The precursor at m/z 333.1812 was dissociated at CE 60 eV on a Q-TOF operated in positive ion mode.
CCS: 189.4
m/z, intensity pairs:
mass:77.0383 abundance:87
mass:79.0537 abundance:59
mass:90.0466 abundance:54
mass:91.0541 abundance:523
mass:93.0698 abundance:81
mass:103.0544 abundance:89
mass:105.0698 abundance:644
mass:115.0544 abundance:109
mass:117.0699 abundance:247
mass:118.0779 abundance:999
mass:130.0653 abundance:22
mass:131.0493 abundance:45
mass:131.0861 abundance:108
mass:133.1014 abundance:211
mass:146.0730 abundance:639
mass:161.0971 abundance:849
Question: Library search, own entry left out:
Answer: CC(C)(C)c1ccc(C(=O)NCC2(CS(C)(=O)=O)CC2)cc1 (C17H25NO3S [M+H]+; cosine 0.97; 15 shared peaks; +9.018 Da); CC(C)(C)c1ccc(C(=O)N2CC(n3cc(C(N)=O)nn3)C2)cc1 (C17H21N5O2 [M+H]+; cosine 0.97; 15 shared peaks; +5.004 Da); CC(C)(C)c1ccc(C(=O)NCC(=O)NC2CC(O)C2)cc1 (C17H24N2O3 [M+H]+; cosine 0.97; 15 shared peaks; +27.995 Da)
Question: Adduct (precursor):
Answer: [M+H-H2O]+
Question: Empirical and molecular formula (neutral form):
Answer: C18H26N2O5
Question: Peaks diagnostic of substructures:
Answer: 77.0383 = phenyl
Question: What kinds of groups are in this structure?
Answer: carboxylic acid; amide; alcohol; benzene ring
Question: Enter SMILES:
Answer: CC(NC(=O)c1ccc(C(C)(C)C)cc1)C(=O)NC(C(=O)O)C(C)O
